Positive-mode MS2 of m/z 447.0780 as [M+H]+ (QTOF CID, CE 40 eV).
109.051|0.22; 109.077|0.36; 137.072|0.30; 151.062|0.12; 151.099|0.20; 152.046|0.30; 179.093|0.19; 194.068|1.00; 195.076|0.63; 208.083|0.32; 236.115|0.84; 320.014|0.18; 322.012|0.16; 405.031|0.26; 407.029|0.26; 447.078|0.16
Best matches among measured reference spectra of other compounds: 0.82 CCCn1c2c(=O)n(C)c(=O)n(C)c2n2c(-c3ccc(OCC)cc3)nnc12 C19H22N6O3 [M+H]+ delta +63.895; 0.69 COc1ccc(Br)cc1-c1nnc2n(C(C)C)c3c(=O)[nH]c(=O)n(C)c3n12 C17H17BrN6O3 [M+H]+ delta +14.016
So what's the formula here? C18H19BrN6O3
Unsaturation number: 12
Structure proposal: c1c(Br)ccc(OC)c1-c1nnc2n(CCC)c3c(=O)n(C)c(=O)n(C)c3n12
